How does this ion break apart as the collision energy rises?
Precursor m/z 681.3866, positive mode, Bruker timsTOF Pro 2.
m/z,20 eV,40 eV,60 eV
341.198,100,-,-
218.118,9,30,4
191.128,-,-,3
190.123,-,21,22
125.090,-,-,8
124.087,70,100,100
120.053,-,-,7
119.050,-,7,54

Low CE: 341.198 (C19H25N4O2+) most intense. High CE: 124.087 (C6H10N3+) most intense.
What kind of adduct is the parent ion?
[2M+H]+
Give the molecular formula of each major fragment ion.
341.198 C19H25N4O2+; 218.118 C13H16NO2+; 190.123 C12H16NO+; 124.087 C6H10N3+; 119.050 C8H7O+
Composition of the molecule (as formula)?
C19H24N4O2
Which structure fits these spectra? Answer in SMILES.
Cc1ccccc1C(=O)NC(C(=O)N1CCc2[nH]ncc2C1)C(C)C
